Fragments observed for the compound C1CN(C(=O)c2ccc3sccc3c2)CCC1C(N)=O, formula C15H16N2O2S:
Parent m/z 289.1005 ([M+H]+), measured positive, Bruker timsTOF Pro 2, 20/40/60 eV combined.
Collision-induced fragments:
89.039 13
133.011 55 C8H5S+
161.006 100 C9H5OS+
289.101 14 C15H17N2O2S+
CCS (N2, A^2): 165.4
